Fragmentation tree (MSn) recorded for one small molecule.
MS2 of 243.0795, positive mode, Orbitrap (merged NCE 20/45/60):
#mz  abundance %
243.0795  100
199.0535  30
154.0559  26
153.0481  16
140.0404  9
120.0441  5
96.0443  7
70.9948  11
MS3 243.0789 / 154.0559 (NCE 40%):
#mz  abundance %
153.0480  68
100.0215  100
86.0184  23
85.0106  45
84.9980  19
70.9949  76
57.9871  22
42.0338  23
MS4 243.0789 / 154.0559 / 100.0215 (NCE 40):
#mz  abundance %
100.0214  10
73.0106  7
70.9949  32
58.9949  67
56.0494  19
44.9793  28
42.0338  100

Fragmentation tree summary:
C10H15N2O3S+, minus C3H5O3 gives C7H10N2S+, minus C3H4N gives C4H6NS+
Q: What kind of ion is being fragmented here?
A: [M+H]+
Q: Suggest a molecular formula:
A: C10H14N2O3S
Q: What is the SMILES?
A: Cc1nc(N2CCOCC2)sc1CC(=O)O
